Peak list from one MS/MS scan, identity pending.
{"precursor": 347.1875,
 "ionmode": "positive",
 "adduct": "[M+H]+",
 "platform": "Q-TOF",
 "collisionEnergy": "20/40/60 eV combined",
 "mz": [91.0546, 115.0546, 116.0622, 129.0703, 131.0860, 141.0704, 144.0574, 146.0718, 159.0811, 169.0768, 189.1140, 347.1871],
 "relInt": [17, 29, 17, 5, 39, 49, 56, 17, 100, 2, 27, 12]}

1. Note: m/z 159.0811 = C11H11O+
2. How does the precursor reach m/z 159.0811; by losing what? C10H12N4
3. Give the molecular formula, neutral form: C21H22N4O
4. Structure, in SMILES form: Cc1ccccc1C1CC1C(=O)N1CCN(c2ccc(C#N)cn2)CC1
